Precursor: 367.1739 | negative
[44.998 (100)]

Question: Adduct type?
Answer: [M+HCOO]-
Question: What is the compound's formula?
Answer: C14H22N6O3
Question: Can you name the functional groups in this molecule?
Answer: amide, urea, piperazine, morpholine
Question: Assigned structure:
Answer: O=C(CCn1cncn1)N1CCN(C(=O)N2CCOCC2)CC1
Question: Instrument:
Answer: Orbitrap ID-X
Question: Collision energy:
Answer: NCE 20
